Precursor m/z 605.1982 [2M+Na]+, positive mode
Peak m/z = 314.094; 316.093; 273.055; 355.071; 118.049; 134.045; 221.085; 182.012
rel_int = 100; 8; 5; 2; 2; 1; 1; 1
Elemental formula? C14H17N3O2S
Which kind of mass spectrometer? Bruker timsTOF Pro 2
Energy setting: 40 eV
CCS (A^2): 232.6
